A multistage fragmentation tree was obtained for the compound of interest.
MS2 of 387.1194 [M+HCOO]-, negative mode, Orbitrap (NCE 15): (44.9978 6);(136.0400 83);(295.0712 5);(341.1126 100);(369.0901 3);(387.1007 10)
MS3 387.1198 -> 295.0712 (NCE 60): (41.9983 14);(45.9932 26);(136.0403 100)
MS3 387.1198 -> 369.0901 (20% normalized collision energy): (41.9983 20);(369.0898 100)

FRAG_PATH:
C19H19N2O7- -(C3H8O3)-> C16H11N2O4-
FORMULA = C18H18N2O5
CLASS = Amino acids, peptides, and analogues
SMILES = CCOC(=O)C(Cc1ccc([N+](=O)[O-])cc1)NC(=O)c1ccccc1
